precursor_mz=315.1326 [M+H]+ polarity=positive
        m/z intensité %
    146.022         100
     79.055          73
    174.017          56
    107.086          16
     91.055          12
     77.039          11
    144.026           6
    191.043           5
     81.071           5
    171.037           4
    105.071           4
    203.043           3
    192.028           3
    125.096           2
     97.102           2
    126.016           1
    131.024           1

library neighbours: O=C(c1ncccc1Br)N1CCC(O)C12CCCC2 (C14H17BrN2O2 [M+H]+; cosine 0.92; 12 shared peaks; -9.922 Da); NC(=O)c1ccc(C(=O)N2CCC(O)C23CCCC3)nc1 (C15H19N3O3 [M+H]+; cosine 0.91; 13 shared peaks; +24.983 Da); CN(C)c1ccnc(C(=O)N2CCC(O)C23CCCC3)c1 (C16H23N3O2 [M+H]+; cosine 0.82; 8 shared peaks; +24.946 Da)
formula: C15H17F3N2O2
fragments: 191.043 C7H6F3N2O+, 174.017 C7H3F3NO+, 171.037 C7H5F2N2O+, 146.022 C6H3F3N+, 81.071 C6H9+
groups: amide; alcohol; pyridine; pyrrolidine; trifluoromethyl
smiles: c1(C(=O)N2CCC(O)C23CCCC3)ncccc1C(F)(F)F
name: 1-[3-(trifluoromethyl)pyridine-2-carbonyl]-1-azaspiro[4.4]nonan-4-ol
instrument: Bruker timsTOF Pro 2
collision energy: 40 eV
